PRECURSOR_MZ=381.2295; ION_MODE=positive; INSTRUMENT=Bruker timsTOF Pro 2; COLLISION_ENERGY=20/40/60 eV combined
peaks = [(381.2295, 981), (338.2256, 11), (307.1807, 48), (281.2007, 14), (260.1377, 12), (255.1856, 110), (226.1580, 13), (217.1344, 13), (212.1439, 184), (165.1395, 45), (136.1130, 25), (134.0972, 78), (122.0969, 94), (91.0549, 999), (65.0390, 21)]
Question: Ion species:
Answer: [M+H]+
Question: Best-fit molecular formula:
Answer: C22H28N4O2
Question: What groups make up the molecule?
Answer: tertiary amine, benzene ring, pyrrolidine, pyrimidine
Question: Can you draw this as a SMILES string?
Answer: Cn1c(=O)cc(N2CC34CCCCC3(CN(Cc3ccccc3)C4)C2)[nH]c1=O
Question: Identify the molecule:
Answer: 6-{11-benzyl-8,11-diazatricyclo[4.3.3.0,1,6]dodecan-8-yl}-3-methyl-1,2,3,4-tetrahydropyrimidine-2,4-dione
